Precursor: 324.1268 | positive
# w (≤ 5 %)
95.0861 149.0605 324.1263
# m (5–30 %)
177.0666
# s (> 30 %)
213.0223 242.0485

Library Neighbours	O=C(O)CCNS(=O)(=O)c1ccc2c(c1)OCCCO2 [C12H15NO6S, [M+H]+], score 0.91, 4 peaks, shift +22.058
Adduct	[M+H]+
Neutral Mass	323.1191
Formula	C16H21NO4S
Fragments	242.0485 C10H12NO4S+, 213.0223 C9H9O4S+, 149.0605 C9H9O2+
Groups	carboxylic acid, sulfonamide, benzene ring
Smiles	CC1=C(C)CN(S(=O)(=O)c2ccc(CCC(=O)O)cc2)CC1
Name	3-{4-[(4,5-dimethyl-1,2,3,6-tetrahydropyridin-1-yl)sulfonyl]phenyl}propanoic acid
Instrument	Bruker timsTOF Pro 2
Collision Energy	20 eV
Ccs	175.1
